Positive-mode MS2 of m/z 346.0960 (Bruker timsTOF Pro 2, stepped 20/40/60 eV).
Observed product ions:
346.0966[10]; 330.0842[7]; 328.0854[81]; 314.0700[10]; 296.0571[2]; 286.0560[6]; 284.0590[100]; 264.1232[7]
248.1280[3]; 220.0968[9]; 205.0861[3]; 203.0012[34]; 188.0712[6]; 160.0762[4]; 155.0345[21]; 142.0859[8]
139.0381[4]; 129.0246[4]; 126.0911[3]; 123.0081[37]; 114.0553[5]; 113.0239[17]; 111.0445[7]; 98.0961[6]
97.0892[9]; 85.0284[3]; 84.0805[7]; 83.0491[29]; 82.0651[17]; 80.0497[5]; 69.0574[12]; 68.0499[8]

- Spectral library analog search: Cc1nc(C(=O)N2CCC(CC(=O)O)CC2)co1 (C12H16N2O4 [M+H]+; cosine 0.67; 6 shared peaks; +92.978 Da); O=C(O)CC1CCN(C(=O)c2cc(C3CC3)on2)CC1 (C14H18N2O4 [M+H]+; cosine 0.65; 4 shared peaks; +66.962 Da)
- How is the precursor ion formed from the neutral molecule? [M+H]+
- Candidate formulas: C14H19NO7S (+1.5 ppm), C17H16ClN3O3 (+2.0 ppm), C15H12FN5O4 (+4.0 ppm), C11H18ClF2N3O5 (-4.6 ppm), C18H11N5O3 (+7.3 ppm); 86 CHNOPSFCl formulas within 10 ppm
- Give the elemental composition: C14H19NO7S
- What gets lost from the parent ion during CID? H2O (water) to 328.0854; CH4O (methanol) to 314.0700
- Are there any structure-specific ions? 84.0805 = tetrahydropyridinium (piperidine type)
- IHD? 6
- What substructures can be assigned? carboxylic acid, ester, methoxy, sulfonamide, piperidine, furan
- Give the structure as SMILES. COC(=O)c1cc(S(=O)(=O)N2CCC(CC(=O)O)CC2)oc1C
